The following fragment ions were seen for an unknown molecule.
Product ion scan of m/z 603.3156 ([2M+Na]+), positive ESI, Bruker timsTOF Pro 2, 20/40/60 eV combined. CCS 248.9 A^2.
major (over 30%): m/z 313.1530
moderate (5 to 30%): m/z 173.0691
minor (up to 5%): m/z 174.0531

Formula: C16H22N2O3
Smiles: CCc1ccnc(C(=O)NC2(CC(=O)O)CCCCC2)c1
